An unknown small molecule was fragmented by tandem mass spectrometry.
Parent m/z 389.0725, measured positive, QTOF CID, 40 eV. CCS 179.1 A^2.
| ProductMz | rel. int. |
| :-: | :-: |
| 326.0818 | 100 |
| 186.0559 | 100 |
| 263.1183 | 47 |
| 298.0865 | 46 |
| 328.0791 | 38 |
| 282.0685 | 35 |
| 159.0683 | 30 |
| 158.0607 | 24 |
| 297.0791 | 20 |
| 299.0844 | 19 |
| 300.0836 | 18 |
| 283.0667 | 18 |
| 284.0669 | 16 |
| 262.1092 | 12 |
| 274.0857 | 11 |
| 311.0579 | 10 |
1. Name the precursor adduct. [M+H]+
2. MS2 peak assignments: 297.0791 C17H14ClN2O+, 263.1183 C17H15N2O+, 262.1092 C17H14N2O+, 186.0559 C11H8NO2+, 158.0607 C10H8NO+
3. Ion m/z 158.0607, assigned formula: C10H8NO+
4. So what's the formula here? C19H17ClN2O3S
5. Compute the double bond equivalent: 12
6. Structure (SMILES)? Cc1nc(-c2ccco2)ccc1C(=O)Nc1ccc(Cl)c(CS(C)=O)c1
